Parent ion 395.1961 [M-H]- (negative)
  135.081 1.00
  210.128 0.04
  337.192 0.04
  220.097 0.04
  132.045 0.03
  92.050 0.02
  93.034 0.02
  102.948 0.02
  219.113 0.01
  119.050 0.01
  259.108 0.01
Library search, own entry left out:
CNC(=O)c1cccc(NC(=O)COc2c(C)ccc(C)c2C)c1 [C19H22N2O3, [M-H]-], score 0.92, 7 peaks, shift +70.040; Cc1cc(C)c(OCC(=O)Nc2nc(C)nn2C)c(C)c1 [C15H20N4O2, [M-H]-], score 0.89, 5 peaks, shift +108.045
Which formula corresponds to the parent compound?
C23H28N2O4
Which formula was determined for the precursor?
C23H27N2O4-
Molecular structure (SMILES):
CC(C)c1ccccc1OCC(=O)Nc1ccc(C(=O)NCC2CCCO2)cc1
Instrument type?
Orbitrap ID-X
CE:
NCE 60
